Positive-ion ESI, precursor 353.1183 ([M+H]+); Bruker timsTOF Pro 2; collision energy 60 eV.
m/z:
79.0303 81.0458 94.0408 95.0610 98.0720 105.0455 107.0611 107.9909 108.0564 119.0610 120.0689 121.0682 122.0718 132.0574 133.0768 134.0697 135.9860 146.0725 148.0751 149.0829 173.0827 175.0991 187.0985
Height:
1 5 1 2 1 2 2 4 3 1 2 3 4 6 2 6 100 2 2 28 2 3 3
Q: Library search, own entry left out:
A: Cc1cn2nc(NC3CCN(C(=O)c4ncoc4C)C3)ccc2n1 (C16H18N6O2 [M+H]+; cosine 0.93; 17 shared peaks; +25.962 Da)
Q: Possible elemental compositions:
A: C13H18F6O4 (+0.3 ppm), C17H16N6OS (+1.1 ppm), C19H22F2S2 (-5.9 ppm), C12H24Cl2F2N2O3 (-6.2 ppm); 103 CHNOPSFCl formulas within 10 ppm
Q: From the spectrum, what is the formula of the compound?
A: C17H16N6OS
Q: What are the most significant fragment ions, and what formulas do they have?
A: 187.0985 C10H11N4+, 175.0991 C9H11N4+, 149.0829 C7H9N4+, 135.9860 C6H2NOS+, 134.0697 C7H8N3+, 107.9909 C5H2NS+, 81.0458 C4H5N2+
Q: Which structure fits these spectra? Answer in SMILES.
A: Cc1cn2nc(NC3CCN(C(=O)c4sccc4C#N)C3)ccc2n1
